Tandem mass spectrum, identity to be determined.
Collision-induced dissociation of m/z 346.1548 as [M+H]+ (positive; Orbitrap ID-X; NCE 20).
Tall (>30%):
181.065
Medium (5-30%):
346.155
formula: C21H19N3O2
smiles: O=C(c1ccc(-c2ccccc2)cc1)N1CC(c2nc(C3CC3)no2)C1
